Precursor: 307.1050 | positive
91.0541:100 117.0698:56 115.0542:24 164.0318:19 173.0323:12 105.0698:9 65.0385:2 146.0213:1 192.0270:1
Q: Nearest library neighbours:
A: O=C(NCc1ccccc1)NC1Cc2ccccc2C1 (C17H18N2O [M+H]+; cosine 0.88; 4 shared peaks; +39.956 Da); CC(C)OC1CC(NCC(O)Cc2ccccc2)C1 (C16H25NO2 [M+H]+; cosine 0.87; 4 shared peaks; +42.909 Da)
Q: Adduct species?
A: [M+H]+
Q: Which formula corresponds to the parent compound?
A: C16H13F3N2O
Q: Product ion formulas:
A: 173.0323 C7H4F3N2+, 117.0698 C9H9+, 115.0542 C9H7+, 105.0698 C8H9+, 91.0541 C7H7+
Q: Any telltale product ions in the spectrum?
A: 91.0541 = benzyl/tropylium
Q: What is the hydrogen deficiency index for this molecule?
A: 10
Q: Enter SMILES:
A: FC(F)(F)c1ccc(C2=NC(Cc3ccccc3)CO2)nc1
Q: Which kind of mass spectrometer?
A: Orbitrap ID-X
Q: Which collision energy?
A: 60% (normalized)
